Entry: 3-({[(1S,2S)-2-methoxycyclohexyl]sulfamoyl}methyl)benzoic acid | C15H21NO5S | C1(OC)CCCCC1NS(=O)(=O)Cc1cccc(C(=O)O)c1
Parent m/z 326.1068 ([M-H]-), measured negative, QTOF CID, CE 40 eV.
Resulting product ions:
large, over 30%: 192.0700. medium, 5 to 30%: 142.0337 / 134.0368. small, up to 5%: 112.0765 / 78.9738 / 90.0492 / 63.9633 / 78.9856.
Ion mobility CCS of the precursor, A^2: 173.3
